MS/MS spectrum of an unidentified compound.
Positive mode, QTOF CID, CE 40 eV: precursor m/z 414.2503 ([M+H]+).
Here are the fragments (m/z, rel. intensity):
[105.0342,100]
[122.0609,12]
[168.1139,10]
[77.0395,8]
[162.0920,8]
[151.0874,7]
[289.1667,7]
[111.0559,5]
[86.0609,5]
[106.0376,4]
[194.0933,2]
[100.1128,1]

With [M+H]+ as the ion type, we get M = 414.2503 - 1.0073 = 413.2430.
Only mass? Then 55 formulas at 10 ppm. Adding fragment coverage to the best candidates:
C22H31N5O3 +0.8 ppm, 100%
C19H32FN5O4 -2.0 ppm, 100%
C20H36N3O4P -3.2 ppm, 100%
C16H32N9O2P +3.3 ppm, 100%
Candidate C22H31N5O3 preferred (+0.8 ppm, RDBE 10); candidates such as C19H32FN5O4 achieve the same coverage only with more heteroatom kinds.
Candidate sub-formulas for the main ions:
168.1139 C8H14N3O+, loss of C14H18N2O2
162.0920 C10H12NO+, loss of C12H20N4O2
122.0609 C7H8NO+, loss of C15H24N4O2
105.0342 C7H5O+, loss of C15H27N5O2; benzoyl
77.0395 C6H5+, loss of C16H27N5O3; phenyl
Suggested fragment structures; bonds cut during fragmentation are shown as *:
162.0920 *C(C)(C)NC(=O)c1ccccc1
122.0609 *NC(=O)c1ccccc1
105.0342 *C(=O)c1ccccc1
77.0395 *c1ccccc1
Thus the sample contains N-[2-(5-{3-[(cyclohexylcarbamoyl)amino]propyl}-1,2,4-oxadiazol-3-yl)propan-2-yl]benzamide (C22H31N5O3), drawn as n1c(C(C)(C)NC(=O)c2ccccc2)noc1CCCNC(=O)NC1CCCCC1.
